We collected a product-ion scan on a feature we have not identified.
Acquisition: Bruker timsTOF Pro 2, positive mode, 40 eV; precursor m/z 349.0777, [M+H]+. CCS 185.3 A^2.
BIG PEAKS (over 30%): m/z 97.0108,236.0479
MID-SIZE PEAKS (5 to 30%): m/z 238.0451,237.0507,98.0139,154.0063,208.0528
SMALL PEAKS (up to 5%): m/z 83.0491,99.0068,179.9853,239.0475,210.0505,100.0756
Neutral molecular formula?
C17H17ClN2O2S
SMILES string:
CC1CC1C(=O)Nc1ccc(Cl)c(C(=O)NCc2cccs2)c1
Compound:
2-chloro-5-(2-methylcyclopropaneamido)-N-[(thiophen-2-yl)methyl]benzamide
